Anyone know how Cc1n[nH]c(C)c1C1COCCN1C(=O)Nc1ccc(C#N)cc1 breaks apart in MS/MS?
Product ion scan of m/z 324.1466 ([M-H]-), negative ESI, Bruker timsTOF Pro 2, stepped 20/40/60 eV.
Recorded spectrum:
abundant: 150.1038, 324.1474, 117.0463, 120.0570, 180.1143 | less abundant: 95.0614, 206.0942, 143.0249 | low abundance: 186.0665
